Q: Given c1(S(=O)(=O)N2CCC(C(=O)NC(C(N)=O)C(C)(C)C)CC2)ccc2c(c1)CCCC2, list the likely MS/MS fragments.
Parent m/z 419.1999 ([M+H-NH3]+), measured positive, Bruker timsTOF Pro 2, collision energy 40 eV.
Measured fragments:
195.0476 100 C10H11O2S+
278.1214 85 C15H20NO2S+
224.0741 66 C11H14NO2S+
131.0859 42 C10H11+
306.1165 35 C16H20NO3S+
86.0962 15 C5H12N+
82.0647 11 C5H8N+
280.1212 8
159.0915 7
197.0449 5
126.0549 4 C6H8NO2+
308.1123 4
226.0715 4
98.0602 3 C5H8NO+
